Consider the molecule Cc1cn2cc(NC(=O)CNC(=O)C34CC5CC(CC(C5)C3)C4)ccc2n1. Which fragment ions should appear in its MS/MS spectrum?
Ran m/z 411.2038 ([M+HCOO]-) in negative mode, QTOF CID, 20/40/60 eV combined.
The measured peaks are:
High [30-100%]: 146.073 [C8H8N3-] 365.199 [C21H25N4O2-]
Mid [5-30%]: 218.118 [C13H16NO2-]
CCS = 207.2
